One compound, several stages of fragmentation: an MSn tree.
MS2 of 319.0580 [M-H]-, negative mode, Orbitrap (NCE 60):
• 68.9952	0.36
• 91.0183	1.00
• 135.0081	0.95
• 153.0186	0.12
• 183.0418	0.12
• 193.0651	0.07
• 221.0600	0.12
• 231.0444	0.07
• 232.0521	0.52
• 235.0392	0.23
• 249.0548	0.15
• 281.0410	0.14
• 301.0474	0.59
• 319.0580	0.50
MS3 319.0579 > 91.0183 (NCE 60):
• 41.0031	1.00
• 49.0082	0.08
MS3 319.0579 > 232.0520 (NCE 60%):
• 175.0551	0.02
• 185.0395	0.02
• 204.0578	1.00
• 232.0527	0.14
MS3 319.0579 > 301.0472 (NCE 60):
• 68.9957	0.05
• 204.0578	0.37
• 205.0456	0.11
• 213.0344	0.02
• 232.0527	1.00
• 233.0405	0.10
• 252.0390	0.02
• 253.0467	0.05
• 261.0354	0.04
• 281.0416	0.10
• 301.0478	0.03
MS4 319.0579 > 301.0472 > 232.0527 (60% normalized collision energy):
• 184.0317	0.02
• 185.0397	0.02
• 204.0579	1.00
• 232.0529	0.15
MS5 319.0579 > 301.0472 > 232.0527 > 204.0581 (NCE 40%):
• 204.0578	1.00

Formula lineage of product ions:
C17H10F3O3- -(CH2F3O)-> C16H8O2-
C17H10F3O3- -(H2O)-> C17H8F3O2- -(CF3)-> C16H8O2- -(CO)-> C15H8O-
FORMULA: C17H11F3O3
SMILES: Cc1ccccc1-c1c(C(F)(F)F)oc2cc(O)ccc2c1=O
